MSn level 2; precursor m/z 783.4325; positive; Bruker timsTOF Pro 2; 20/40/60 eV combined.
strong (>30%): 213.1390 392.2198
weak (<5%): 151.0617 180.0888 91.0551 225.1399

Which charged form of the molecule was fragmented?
[2M+H]+
Monoisotopic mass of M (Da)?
391.2121
Assigned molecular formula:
C21H25N7O
Exercise: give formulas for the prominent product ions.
392.2198 C21H26N7O+; 213.1390 C14H17N2+
Anyone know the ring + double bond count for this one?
13
What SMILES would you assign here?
n12nc(C(=O)N3CC(C)(C)C3c3nccn3Cc3ccccc3)nc1NCCC2
